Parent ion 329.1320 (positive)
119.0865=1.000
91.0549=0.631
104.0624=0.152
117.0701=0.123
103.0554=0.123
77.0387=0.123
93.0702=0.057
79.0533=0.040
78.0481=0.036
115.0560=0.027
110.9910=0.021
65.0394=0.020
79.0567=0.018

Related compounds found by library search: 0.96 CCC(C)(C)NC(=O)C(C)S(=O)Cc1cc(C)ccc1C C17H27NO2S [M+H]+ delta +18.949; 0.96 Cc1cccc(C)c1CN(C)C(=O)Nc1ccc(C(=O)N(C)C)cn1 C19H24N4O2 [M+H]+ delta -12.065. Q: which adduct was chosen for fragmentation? [M+H]+. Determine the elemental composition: C18H20N2O2S. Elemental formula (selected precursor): C18H21N2O2S+. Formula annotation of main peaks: 119.0865 C9H11+, 104.0624 C8H8+, 91.0549 C7H7+. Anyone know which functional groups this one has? amide; benzene ring; thiophene. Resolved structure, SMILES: s1c(C(N)=O)ccc1C(=O)N(Cc1ccc(C)c(C)c1)C1CC1. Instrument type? Bruker timsTOF Pro 2. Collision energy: 60 eV. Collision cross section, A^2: 180.4.
